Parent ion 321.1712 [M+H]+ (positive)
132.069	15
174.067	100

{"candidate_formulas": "C19H20N4O (+0.7 ppm), C14H20F4N4 (+4.7 ppm), C13H24F4O4 (+8.9 ppm); 30 CHNOPSFCl formulas within 10 ppm", "formula": "C19H20N4O", "fragments": "174.067 C9H8N3O+, 132.069 C8H8N2+", "rdbe": "12", "groups": "urea, benzene ring, pyridine, imidazole", "smiles": "CC1Cc2ccccc2CN1C(=O)NCc1ccn2ccnc2c1", "instrument": "Bruker timsTOF Pro 2", "collision_energy": "40 eV", "ccs": "266.2"}
